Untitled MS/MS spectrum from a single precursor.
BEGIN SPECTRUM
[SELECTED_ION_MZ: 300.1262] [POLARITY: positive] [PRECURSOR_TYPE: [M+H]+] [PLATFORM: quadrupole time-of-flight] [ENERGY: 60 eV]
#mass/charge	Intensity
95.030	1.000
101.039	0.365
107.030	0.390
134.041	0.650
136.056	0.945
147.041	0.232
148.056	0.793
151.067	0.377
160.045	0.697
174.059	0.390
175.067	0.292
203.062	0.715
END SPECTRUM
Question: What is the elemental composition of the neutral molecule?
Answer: C15H14FN5O
Question: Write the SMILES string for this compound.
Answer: Cc1c(C(=O)Nc2cnn(C)c2)cnn1-c1ccc(F)cc1
